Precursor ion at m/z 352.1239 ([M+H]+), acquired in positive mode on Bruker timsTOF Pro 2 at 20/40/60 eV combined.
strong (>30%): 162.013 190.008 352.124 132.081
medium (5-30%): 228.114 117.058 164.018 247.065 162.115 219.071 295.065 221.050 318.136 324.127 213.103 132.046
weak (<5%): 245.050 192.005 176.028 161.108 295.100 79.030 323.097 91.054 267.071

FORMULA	C18H17N5OS
RDBE	13
GROUPS	amide; tertiary amine; benzene ring; thiazole; pyrimidine
SMILES	CN1CCN(C(=O)c2cnc(-c3ncccn3)s2)c2ccccc2C1
NAME	4-methyl-1-[2-(pyrimidin-2-yl)-1,3-thiazole-5-carbonyl]-2,3,4,5-tetrahydro-1H-1,4-benzodiazepine
